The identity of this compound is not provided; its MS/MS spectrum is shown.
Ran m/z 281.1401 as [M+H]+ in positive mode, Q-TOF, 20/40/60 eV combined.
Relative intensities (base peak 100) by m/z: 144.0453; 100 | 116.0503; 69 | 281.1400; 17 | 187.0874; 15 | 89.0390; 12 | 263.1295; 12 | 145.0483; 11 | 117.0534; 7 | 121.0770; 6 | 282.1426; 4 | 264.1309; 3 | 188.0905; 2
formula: C16H16N4O
smiles: O=C(NCCNc1ccccn1)c1ccc2cc[nH]c2c1
